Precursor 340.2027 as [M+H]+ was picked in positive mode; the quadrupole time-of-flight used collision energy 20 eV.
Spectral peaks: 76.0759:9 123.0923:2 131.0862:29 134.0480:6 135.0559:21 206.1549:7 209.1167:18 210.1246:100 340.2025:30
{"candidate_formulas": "C20H25N3O2 (+2.2 ppm), C10H23F2N9O2 (+3.4 ppm), C13H30N3O5P (+9.2 ppm); 29 CHNOPSFCl formulas within 10 ppm", "formula": "C20H25N3O2", "precursor_ion": "C20H26N3O2+", "smiles": "C(CO)CN(C(=O)NCc1ccncc1)C1CCCc2ccccc21"}
